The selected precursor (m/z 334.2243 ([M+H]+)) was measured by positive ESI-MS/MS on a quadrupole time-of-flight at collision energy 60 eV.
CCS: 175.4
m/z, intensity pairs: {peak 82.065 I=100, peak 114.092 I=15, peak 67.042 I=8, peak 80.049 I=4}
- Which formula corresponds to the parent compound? C17H27N5O2
- Structure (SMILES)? C1CN(C(=O)C2CC(OC)CN2C)CCC1N(C)c1cccnn1
